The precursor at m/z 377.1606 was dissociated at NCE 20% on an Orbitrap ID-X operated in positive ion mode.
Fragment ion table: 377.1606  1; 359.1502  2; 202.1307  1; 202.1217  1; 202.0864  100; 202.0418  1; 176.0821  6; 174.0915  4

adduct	[M+H]+
formula	C21H20N4O3
smiles	O=C(CCC1Cc2ccccc2NC1=O)Nc1c(-c2ccccc2)[nH][nH]c1=O
name	3-(2-oxo-1,2,3,4-tetrahydroquinolin-3-yl)-N-(3-oxo-5-phenyl-2,3-dihydro-1H-pyrazol-4-yl)propanamide
